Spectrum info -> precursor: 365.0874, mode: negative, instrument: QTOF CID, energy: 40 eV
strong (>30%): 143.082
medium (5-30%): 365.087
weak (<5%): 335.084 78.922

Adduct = [M-H]-
Formula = C17H23BrN2O2
Smiles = NC1(C(=O)NC2CCCCc3cc(Br)ccc32)CCOCC1
Name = 4-amino-N-{2-bromo-6,7,8,9-tetrahydro-5H-benzo[7]annulen-5-yl}oxane-4-carboxamide
